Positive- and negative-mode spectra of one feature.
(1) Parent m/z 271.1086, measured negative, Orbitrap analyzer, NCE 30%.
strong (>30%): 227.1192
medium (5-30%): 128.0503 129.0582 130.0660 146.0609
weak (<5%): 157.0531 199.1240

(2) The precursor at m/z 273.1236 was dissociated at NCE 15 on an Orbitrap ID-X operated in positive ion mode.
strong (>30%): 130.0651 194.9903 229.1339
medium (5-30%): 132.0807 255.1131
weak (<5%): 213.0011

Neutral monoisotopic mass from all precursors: 272.1159 from 271.1086 as [M-H]-, 272.1163 from 273.1236 as [M+H]+.
{"formula": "C15H16N2O3", "fragments": "from the [M+H]+ precursor, 255.1131 C15H15N2O2+, 229.1339 C14H17N2O+, 132.0807 C9H10N+, 130.0651 C9H8N+", "smiles": "N1(C(=O)Cn2cc(C(=O)O)c3ccccc32)CCCC1"}
